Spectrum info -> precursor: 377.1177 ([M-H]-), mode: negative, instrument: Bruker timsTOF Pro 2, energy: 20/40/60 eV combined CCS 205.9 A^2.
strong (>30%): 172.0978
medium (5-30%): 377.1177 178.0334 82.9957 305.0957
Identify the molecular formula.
C18H22N2O5S
Translate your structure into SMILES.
Cc1oc(-c2cccs2)nc1CC(=O)N(CCC(=O)O)CC1CCCO1
